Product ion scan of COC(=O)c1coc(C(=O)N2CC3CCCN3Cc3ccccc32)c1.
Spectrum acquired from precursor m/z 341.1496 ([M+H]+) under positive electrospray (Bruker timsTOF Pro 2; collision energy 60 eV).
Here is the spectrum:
# strong, over 30%
84.082 [C5H10N+]	91.055 [C7H7+]	92.998 [C5HO2+]	118.066 [C8H8N+]	120.992 [C6HO3+]	130.065 [C9H8N+]	132.045 [C8H6NO+]	144.081 [C10H10N+]	153.019 [C7H5O4+]	156.082 [C11H10N+]	157.088 [C11H11N+]
# medium, 5 to 30%
85.029 [C4H5O2+]	106.066 [C7H8N+]	115.055 [C9H7+]	117.060	120.081 [C8H10N+]	131.073 [C9H9N+]	142.065 [C10H8N+]	143.073 [C10H9N+]	170.061 [C11H8NO+]
CCS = 181.5
